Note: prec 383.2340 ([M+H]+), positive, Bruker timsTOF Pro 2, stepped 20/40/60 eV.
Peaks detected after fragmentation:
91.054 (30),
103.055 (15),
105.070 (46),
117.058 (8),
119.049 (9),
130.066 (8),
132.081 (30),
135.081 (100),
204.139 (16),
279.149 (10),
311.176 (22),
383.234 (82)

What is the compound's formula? C23H30N2O3. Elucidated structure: COCc1ccc(CNC(=O)CN2CC(c3ccccc3)OCC2(C)C)cc1.
